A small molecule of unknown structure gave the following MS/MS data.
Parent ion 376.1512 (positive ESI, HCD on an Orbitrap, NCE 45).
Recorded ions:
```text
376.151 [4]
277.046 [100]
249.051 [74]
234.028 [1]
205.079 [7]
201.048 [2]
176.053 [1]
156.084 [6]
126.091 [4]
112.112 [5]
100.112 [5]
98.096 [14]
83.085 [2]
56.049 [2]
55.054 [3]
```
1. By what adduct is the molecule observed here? [M+H]+
2. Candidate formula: C19H25N3OS2
3. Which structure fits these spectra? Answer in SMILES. CC1CCN(C(=O)CSc2ncnc3sc4c(c23)CCC(C)C4)CC1
